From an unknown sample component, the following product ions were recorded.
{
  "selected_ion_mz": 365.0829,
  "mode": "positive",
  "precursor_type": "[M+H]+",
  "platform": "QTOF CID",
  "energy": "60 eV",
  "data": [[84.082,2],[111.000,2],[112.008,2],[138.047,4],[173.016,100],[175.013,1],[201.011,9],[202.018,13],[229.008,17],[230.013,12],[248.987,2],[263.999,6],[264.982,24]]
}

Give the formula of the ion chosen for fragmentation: C18H19Cl2N2O2+. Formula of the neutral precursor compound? C18H18Cl2N2O2. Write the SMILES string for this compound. NCC(NC(=O)c1c(Cl)cccc1Oc1ccccc1Cl)C1CC1. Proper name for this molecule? N-(2-amino-1-cyclopropylethyl)-2-chloro-6-(2-chlorophenoxy)benzamide.
